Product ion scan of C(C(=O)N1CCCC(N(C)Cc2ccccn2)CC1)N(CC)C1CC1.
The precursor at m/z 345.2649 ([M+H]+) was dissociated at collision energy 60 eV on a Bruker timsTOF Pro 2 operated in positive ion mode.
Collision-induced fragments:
100.1128		3 <C6H14N+>
98.0967		100 <C6H12N+>
96.0808		2 <C6H10N+>
92.0497		6 <C6H6N+>
80.0503		4 <C5H6N+>
70.0651		12 <C4H8N+>
CCS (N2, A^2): 178.6
